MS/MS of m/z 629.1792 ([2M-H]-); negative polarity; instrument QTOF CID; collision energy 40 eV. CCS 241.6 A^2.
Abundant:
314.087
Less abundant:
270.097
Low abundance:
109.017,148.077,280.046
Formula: C17H17NO3S
Rdbe: 10
Groups: carboxylic acid, amide, benzene ring, thiophene
Smiles: C(=O)(O)c1ccc(CCC(=O)N2CCc3sccc3C2)cc1
